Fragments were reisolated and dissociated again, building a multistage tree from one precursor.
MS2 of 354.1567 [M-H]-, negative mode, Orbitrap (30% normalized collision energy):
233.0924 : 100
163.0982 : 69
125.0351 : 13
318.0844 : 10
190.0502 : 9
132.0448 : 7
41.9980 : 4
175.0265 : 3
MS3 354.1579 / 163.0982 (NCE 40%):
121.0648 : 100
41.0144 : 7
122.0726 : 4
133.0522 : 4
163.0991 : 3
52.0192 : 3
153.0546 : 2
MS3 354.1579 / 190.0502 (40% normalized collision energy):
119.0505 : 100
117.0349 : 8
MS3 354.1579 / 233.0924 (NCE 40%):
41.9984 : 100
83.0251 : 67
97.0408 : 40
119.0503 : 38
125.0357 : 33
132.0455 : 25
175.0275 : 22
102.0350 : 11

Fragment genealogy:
C18H20N5O3-, minus C10H9NO3 gives C8H11N4-
C18H20N5O3-, minus C8H12N4 gives C10H8NO3-
C18H20N5O3-, minus C6H7N3 gives C12H13N2O3-
formula	C18H21N5O3
smiles	COc1ccccc1C(=O)NCC(=O)N1CCn2c(nnc2C2CC2)C1
